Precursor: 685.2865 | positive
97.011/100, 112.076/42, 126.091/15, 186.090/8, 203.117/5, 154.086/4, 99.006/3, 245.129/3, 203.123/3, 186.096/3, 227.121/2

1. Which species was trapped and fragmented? [2M+H]+
2. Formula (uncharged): C19H22N2O2S
3. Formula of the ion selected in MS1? C38H45N4O4S2+
4. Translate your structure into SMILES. CC(=O)N1CCC(C(=O)N(Cc2ccsc2)c2ccccc2)CC1
5. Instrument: Bruker timsTOF Pro 2
6. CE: 60 eV
7. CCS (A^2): 272.4
